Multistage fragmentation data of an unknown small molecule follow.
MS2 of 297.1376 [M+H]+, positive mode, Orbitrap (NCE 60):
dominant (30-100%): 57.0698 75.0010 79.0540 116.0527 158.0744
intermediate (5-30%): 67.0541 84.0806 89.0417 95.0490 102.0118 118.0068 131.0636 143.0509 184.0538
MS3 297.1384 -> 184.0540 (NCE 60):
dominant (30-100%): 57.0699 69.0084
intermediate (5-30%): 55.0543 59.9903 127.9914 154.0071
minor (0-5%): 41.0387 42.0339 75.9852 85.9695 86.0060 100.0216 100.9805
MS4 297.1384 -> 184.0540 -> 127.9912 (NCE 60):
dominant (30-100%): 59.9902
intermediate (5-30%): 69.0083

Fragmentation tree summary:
C13H21N4O2S+ -(C6H11NO)-> C7H10N3OS+ -(C4H8)-> C3H2N3OS+
Q: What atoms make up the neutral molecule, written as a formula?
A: C13H20N4O2S
Q: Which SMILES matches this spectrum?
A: CC(C)(C)c1nsc(NC(=O)NC2C=CC(CO)C2)n1
